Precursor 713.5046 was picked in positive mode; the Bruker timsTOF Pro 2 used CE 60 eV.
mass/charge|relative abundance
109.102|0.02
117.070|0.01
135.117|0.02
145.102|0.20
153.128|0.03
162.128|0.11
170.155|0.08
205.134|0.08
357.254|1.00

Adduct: [2M+H]+
Formula: C22H32N2O2
Fragments: 357.254 C22H33N2O2+, 205.134 C12H17N2O+, 170.155 C10H20NO+, 162.128 C11H16N+, 153.128 C10H17O+, 145.102 C11H13+
Rdbe: 8
Smiles: C1c2ccccc2CC1CCNC(=O)NC1CCC2(CCOCC2)CC1
Name: 3-[2-(2,3-dihydro-1H-inden-2-yl)ethyl]-1-{3-oxaspiro[5.5]undecan-9-yl}urea
